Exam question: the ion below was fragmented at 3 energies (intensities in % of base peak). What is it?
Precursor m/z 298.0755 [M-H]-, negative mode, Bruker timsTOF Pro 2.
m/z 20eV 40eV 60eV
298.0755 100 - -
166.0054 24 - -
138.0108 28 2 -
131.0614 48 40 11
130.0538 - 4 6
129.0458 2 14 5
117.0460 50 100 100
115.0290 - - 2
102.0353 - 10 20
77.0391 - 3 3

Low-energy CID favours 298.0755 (C16H13ClN3O-), whereas high-energy CID favours 117.0460 (C7H5N2-).
1. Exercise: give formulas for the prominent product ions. 166.0054 C8H5ClNO-, 138.0108 C7H5ClN-, 131.0614 C8H7N2-, 129.0458 C8H5N2-, 117.0460 C7H5N2-, 102.0353 C7H4N-
2. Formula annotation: C16H14ClN3O
3. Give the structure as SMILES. N(Cc1ccc(Cl)cc1)C(=O)Cn1cnc2ccccc21
